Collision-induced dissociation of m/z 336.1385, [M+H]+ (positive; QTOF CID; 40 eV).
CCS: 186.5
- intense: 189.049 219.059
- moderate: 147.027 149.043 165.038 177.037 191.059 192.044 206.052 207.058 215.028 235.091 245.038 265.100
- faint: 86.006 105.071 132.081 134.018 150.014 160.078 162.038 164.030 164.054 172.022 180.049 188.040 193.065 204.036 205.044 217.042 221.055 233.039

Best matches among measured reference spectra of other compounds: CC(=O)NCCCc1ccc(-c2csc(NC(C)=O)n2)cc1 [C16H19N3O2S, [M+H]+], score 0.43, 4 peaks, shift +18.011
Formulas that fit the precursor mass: C16H21N3O3S (+2.6 ppm), C14H18FN7S (-4.8 ppm), C9H15F6N7 (+5.7 ppm); 59 CHNOPSFCl formulas within 10 ppm
Q: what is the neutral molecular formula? C16H21N3O3S
Mass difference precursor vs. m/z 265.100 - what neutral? C3H5NO
Which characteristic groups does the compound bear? methoxy; urea; benzene ring; thiazole
What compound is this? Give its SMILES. CCNC(=O)Nc1nc(-c2ccc(OC)c(COCC)c2)cs1
